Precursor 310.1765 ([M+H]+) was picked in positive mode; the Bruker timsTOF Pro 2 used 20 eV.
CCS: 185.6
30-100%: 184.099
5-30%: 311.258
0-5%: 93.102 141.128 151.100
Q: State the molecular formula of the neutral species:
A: C15H23N3O4
Q: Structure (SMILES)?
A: COC1CCCCN(CC(=O)NCc2c(C)noc2C)C1=O
Q: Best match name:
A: N-[(3,5-dimethyl-1,2-oxazol-4-yl)methyl]-2-(3-methoxy-2-oxoazepan-1-yl)acetamide
